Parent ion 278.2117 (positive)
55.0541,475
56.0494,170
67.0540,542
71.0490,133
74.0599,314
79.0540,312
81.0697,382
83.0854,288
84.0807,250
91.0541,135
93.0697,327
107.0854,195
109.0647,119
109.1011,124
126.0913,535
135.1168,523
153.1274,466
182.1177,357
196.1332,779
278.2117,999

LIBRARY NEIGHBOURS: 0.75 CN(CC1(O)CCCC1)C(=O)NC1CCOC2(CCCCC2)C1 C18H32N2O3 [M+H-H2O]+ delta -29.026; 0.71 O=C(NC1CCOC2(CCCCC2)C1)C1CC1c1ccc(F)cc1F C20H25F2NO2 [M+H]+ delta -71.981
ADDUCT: [M+H-H2O]+
CANDIDATE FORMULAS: C17H29NO3 (+0.8 ppm), C10H29N7OS (-1.5 ppm), C14H30FNO4 (-3.0 ppm), C12H30ClN5O (+3.7 ppm); 6 CHNOPSFCl formulas within 5 ppm
FORMULA: C17H29NO3
PRECURSOR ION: C17H28NO2+
FRAGMENTS: 196.1332 C11H18NO2+, 135.1168 C10H15+, 126.0913 C7H12NO+, 67.0540 C5H7+, 55.0541 C4H7+
SMILES: CC(O)(CC(=O)NC1CCOC2(CCCCC2)C1)C1CC1
INSTRUMENT: Orbitrap ID-X, MSn scans merged into one pseudo-MS2
COLLISION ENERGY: NCE 20/30/40/60 merged
